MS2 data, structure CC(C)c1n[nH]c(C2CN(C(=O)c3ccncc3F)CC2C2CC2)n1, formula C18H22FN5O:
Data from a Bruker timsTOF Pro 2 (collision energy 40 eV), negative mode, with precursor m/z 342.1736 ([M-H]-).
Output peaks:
342.1744	387
326.1424	111
245.1414	129
202.1348	57
190.1350	999
188.1182	159
174.1038	292
149.0935	63
123.0801	175
96.0258	252
Collision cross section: 186.6
